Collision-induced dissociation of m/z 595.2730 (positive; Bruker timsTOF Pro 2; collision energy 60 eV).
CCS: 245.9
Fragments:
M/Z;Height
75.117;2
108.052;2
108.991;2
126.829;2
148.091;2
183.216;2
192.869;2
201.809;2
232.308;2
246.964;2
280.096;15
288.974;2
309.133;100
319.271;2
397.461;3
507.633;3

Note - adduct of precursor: [2M+Na]+. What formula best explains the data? C15H18N4O2. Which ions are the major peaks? 309.133 C15H18N4NaO2+. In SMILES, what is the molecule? CCOc1cc(C(=O)NCC2CC2c2cccnc2)n[nH]1.
